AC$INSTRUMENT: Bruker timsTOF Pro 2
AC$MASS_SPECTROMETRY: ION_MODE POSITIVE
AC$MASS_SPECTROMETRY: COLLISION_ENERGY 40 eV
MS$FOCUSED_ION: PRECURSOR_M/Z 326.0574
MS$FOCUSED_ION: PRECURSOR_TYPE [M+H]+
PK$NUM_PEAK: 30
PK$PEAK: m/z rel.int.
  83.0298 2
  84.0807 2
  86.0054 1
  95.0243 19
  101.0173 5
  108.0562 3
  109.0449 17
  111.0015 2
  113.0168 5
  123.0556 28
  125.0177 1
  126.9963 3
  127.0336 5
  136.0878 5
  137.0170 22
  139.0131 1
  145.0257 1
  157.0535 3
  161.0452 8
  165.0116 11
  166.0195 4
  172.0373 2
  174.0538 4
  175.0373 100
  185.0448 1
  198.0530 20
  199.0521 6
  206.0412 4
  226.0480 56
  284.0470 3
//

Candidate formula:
C14H10F3N3OS
Detected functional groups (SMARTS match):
aniline nitrogen, benzene ring, thiazole, pyrimidine, trifluoromethyl
Report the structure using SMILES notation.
O=c1cc(CNc2ccc(C(F)(F)F)cc2)nc2sccn12
